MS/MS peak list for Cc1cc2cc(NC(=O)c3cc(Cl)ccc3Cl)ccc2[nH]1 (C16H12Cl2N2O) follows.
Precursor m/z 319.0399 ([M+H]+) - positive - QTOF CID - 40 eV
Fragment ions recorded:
172.9570 999 C7H3Cl2O+
144.9613 162 C6H3Cl2+
130.0659 159 C9H8N+
145.0771 75 C9H9N2+
148.0766 69
301.0303 61 C16H11Cl2N2+
133.0527 48
103.0547 35
CCS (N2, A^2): 172.8
